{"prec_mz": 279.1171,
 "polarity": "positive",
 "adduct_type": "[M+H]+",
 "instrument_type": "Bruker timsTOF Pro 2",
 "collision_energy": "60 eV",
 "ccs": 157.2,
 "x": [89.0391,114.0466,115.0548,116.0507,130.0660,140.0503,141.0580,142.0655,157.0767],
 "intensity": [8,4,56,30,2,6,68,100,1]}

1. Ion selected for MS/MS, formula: C14H19N2O2S+
2. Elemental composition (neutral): C14H18N2O2S
3. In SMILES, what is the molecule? CCCS(=O)(=O)N(C)Cc1cccc2cccnc12
